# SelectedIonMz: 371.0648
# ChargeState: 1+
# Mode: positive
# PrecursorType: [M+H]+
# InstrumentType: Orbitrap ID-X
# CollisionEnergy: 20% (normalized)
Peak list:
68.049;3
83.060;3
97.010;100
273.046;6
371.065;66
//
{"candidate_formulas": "C16H19ClN2O2S2 (-0.3 ppm), C24H15ClS (-2.1 ppm), C12H17F2N2O5PS (+3.1 ppm), C12H19Cl2F3O5 (+3.7 ppm), C24H12ClFO (+3.9 ppm); 94 CHNOPSFCl formulas within 5 ppm", "formula": "C16H19ClN2O2S2", "fragments": "273.046 C11H14ClN2O2S+; 97.010 C5H5S+; 68.049 C4H6N+", "smiles": "c1(C)ccc(Cl)cc1S(=O)(=O)NC1CCN(Cc2ccsc2)C1"}
